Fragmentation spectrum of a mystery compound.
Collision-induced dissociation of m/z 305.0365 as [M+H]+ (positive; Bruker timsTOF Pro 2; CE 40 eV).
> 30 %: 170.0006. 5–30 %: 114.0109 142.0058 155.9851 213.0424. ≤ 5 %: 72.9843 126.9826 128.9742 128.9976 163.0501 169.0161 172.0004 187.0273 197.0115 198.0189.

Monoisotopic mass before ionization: 304.0285. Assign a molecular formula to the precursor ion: C11H14ClN2O4S+. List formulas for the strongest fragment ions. 213.0424 C9H10ClN2O2+; 170.0006 C7H5ClNO2+; 142.0058 C6H5ClNO+. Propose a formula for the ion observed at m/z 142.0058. C6H5ClNO+. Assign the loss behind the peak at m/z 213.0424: C2H4O2S. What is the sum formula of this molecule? C11H13ClN2O4S. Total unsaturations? 6. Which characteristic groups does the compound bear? amide; methoxy; pyridine; aryl chloride. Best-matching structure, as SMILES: COc1ncc(C(=O)NC2CCS(=O)(=O)C2)cc1Cl.
